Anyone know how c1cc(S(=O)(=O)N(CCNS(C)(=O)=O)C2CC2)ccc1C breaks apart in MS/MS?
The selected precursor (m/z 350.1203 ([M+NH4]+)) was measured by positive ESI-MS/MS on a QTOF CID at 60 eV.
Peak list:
70.066 | 69 "C4H8N+" / 80.050 | 74 "C5H6N+" / 82.066 | 59 "C5H8N+" / 91.056 | 100 "C7H7+" / 95.049 | 76 / 111.028 | 98 / 122.945 | 4
